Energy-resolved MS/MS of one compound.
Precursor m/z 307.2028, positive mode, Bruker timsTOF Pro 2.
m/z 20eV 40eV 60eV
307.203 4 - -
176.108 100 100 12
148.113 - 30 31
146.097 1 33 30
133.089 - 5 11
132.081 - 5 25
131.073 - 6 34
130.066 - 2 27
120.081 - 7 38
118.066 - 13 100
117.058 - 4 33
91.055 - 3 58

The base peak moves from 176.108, C11H14NO+, at the lowest energy to 118.066, C8H8N+, at the highest.
Q: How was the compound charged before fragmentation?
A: [M+H]+
Q: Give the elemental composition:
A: C17H26N2O3
Q: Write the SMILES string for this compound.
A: C1CC(O)(CNCc2ccccc2N2CCOCC2)CCO1
Q: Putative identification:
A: 4-[({[2-(morpholin-4-yl)phenyl]methyl}amino)methyl]oxan-4-ol
